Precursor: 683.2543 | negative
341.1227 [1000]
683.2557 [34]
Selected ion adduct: [2M-H]-. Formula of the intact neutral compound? C15H17F3N4O2. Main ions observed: 341.1227 C15H16F3N4O2-. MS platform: Bruker timsTOF Pro 2. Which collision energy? 20 eV. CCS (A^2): 246.5.
